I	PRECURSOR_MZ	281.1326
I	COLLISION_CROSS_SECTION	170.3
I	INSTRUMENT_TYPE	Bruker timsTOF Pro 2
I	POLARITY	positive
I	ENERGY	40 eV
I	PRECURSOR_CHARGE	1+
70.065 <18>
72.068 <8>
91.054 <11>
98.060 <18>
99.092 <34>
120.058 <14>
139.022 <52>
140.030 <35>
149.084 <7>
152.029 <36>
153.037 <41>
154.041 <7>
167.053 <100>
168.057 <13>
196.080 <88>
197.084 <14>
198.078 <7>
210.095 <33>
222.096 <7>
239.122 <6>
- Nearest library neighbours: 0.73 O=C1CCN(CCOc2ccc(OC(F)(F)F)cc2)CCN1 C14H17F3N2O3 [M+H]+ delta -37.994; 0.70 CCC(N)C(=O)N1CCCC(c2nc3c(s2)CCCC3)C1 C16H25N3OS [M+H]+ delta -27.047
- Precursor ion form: [M+H]+
- MolecularFormula: C14H20N2O2S
- Connectivity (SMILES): CSc1ccc(OCCN2CCNC(=O)CC2)cc1
